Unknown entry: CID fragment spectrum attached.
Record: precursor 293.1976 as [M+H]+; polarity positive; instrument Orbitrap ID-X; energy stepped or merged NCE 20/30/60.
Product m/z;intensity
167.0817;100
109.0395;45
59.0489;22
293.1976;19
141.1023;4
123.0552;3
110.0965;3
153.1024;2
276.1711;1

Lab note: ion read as [M+H]+, so M = 293.1976 - 1.0073 = 292.1903 Da.
Only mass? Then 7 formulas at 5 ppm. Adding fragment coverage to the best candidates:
C15H24N4O2 +1.4 ppm, 100%
C12H25FN4O3 -2.6 ppm, 17%
C15H32OS2 +3.0 ppm, 12%
C13H29N2O3P -4.3 ppm, 16%
Result: C15H24N4O2 explains the most MS/MS signal at +1.4 ppm, RDBE 6.
Fragment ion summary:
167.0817 C8H11N2O2+, loss of C7H14N2
141.1023 C7H13N2O+, loss of C8H12N2O
123.0552 C6H7N2O+, loss of C9H18N2O
109.0395 C5H5N2O+, loss of C10H20N2O
59.0489 C3H7O+, loss of C12H18N4O
Bond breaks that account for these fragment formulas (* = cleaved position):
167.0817 *C(=O)c1cnn(CCOC)c1C
141.1023 *c1cnn(CCOC)c1C
109.0395 *C(=O)c1cnn(*)c1C
59.0489 *CCOC
Record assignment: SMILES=O=C(c1cnn(CCOC)c1C)N1CC2CCCC2(N)C1; formula=C15H24N4O2
